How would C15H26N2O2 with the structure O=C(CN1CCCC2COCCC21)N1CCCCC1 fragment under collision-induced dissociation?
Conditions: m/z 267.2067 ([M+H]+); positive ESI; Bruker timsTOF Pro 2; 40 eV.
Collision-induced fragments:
HIGH, > 30 %: 154.1235 [C9H16NO+], 84.0815 [C5H10N+]
MID, 5–30 %: 110.0973 [C7H12N+]
LOW, ≤ 5 %: 126.0925 [C7H12NO+]
